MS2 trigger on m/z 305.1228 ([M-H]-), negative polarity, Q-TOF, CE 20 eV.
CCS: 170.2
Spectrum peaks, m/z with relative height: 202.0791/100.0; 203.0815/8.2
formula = C15H16F2N4O
fragments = 202.0791 C11H9FN3-
smiles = Cc1cnn(Cc2cc(F)ccc2F)c1NC(=O)NC1CC1
